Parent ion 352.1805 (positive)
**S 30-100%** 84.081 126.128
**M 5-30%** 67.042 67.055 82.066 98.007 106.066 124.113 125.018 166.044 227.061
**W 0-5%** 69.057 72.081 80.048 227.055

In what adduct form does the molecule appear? [M+H]+
Which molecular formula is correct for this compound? C16H25N5O2S
The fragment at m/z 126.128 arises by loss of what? C8H10N4O2S
Give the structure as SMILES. Cc1nsc(N2CC3OC(=O)N(C4CCN(C(C)C)CC4)C3C2)n1
MS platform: Bruker timsTOF Pro 2
Collision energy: 60 eV
Collision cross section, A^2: 177.2
